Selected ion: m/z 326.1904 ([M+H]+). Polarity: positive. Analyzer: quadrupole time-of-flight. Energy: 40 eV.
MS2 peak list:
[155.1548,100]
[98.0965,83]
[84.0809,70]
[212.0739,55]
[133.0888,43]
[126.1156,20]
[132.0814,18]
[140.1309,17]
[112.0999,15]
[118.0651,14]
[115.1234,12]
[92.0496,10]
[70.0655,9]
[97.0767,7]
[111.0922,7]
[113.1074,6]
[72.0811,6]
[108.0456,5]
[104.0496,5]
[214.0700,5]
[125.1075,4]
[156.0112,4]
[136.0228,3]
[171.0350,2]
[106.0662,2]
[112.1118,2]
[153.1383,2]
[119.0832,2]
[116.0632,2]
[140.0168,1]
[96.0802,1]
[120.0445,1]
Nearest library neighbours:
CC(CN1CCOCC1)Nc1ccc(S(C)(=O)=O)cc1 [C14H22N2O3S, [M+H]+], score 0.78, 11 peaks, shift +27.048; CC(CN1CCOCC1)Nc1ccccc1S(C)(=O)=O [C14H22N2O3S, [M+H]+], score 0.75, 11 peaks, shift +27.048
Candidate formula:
C16H27N3O2S
Which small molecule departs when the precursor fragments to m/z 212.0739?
C6H14N2
double_bond_equivalents:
5
Which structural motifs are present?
sulfone; tertiary amine; aniline nitrogen; benzene ring; piperazine
Tentative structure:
CCN1CCN(C(C)CNc2ccccc2S(C)(=O)=O)CC1
